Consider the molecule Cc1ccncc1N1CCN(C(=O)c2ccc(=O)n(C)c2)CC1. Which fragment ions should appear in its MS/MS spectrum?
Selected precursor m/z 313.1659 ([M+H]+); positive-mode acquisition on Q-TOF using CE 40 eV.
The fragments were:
136.0397|1.00
95.0132|0.06
108.0448|0.06
Collision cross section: 184.2
